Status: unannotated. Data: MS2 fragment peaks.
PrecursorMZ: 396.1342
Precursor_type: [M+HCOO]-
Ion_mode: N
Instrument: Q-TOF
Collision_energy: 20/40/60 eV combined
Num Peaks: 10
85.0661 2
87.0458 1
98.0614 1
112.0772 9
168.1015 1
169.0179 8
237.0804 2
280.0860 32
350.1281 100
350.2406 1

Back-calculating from [M+HCOO]-, 396.1342 - 44.9982 yields a neutral mass of 351.1360 Da.
Formula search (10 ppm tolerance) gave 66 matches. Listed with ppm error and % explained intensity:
C13H23F2N5S2 -0.8 ppm, 99%
C16H14FN9 +1.1 ppm, 99%
C17H22ClN3O3 +2.9 ppm, 99%
C23H17N3O -3.3 ppm, 99%
C17H22ClN3O3 or C16H14FN9? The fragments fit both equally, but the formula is C17H22ClN3O3 (+2.9 ppm, RDBE 8).
So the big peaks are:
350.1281 C17H21ClN3O3-, loss of formic acid from the adduct (CH2O2)
280.0860 C13H15ClN3O2-, loss of C5H8O3
169.0179 C7H6ClN2O-, loss of C11H17NO4
112.0772 C6H10NO-, loss of C12H13ClN2O4
Fragment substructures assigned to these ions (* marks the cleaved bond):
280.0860 *N1CCCC(C(=O)Nc2ccc(Cl)c(C(N)=O)c2)C1
169.0179 *Nc1ccc(Cl)c(C(N)=O)c1
Verdict: CC(C)C(=O)N1CCCC(C(=O)Nc2ccc(Cl)c(C(N)=O)c2)C1 (formula C17H22ClN3O3).
